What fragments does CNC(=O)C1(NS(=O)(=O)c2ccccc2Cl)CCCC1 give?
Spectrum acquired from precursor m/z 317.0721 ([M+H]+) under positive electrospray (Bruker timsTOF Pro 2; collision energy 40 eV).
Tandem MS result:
111.000 [1.00]
174.963 [0.68]
126.092 [0.53]
95.050 [0.27]
258.035 [0.22]
139.007 [0.20]
84.081 [0.16]
69.070 [0.08]
191.988 [0.04]
158.967 [0.04]
98.097 [0.04]
82.066 [0.03]
